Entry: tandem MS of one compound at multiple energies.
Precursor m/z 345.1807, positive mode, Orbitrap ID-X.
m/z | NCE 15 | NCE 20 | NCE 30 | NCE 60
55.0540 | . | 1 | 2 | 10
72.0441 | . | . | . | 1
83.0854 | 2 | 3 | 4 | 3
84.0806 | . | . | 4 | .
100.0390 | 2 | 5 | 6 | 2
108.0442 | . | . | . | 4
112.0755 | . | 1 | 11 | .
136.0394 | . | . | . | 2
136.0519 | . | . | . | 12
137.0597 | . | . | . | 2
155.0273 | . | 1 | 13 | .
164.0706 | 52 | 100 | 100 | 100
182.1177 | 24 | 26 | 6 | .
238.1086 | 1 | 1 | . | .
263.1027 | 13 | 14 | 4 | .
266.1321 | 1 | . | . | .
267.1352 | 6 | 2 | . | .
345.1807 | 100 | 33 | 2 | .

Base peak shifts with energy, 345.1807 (C19H25N2O4+) first, then 164.0706 (C9H10NO2+) at the top of the ramp.
Which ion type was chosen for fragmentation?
[M+H]+
State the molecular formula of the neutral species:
C19H24N2O4
What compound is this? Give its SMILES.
CC(NC(=O)C1CC(=O)N(c2ccc3c(c2)OCCO3)C1)C1CCC1
